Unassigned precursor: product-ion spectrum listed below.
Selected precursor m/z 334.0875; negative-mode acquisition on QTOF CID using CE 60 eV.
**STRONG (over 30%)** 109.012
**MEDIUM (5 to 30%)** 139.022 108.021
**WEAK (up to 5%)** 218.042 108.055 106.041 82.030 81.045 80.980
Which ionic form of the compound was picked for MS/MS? [M-H]-
Elemental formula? C15H17N3O4S
Functional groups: carboxylic acid, amide, thiophene, pyrazole
Assigned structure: CC(C)(C(=O)O)n1cc(NC(=O)c2cc3c(s2)CCOC3)cn1
